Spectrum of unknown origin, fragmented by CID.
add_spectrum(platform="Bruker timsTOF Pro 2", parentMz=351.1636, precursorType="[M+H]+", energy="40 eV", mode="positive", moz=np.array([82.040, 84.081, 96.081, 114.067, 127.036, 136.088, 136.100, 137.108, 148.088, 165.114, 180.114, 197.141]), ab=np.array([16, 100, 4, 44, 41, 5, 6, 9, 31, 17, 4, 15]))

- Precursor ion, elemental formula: C17H21F2N4O2+
- What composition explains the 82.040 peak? C3H4N3+
- What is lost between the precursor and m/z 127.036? C10H16N4O2
- Peaks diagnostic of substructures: 84.081 = tetrahydropyridinium (piperidine type)
- Chemical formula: C17H20F2N4O2
- Double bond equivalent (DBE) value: 9
- SMILES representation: COCc1n[nH]c(C2CCCCN2C(=O)Cc2c(F)cccc2F)n1
